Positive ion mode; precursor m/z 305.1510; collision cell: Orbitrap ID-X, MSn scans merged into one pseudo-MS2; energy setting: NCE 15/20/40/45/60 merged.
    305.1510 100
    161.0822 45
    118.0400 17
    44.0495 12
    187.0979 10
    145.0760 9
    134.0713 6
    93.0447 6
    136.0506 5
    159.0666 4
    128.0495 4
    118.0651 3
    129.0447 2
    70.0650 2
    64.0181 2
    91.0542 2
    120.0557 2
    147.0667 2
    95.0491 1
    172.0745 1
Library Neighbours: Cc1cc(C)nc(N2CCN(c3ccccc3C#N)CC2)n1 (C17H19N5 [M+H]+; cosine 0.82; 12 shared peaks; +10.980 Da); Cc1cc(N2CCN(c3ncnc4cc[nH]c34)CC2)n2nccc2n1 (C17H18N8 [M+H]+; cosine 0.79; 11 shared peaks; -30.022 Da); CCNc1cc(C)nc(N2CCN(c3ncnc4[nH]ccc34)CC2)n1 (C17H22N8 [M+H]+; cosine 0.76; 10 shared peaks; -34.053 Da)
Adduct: [M+H]+
Formula: C17H16N6
Fragments: 187.0979 C10H11N4+, 161.0822 C8H9N4+, 159.0666 C8H7N4+, 145.0760 C9H9N2+, 128.0495 C9H6N+, 118.0651 C8H8N+, 118.0400 C6H4N3+, 44.0495 C2H6N+
Smiles: N#Cc1ccccc1N1CCN(c2ncnc3[nH]ccc23)CC1
